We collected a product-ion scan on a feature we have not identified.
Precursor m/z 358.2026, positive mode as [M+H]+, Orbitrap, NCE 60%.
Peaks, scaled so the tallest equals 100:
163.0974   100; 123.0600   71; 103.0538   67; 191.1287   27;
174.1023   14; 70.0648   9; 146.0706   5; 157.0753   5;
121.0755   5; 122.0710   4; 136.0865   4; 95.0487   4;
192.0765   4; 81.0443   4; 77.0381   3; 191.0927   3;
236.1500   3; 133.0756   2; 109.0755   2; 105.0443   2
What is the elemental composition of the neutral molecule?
C19H24FN5O
Translate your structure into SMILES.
Cc1nc(C(N)=O)nc(N2CCC(NC(C)c3ccccc3F)C2)c1C
